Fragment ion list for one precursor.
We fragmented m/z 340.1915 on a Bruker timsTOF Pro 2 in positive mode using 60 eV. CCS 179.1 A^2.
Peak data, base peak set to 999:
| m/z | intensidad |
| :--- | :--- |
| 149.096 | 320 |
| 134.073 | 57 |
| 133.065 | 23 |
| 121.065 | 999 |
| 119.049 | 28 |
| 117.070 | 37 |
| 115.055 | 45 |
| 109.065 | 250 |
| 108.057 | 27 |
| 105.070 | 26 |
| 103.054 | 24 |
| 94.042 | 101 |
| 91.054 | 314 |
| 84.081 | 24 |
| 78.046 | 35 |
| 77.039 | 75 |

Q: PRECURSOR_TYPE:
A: [M+H]+
Q: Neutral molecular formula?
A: C21H25NO3
Q: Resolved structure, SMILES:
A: c1(C(C)(C)C(=O)N2CCOC(c3ccccc3)C2)ccc(OC)cc1
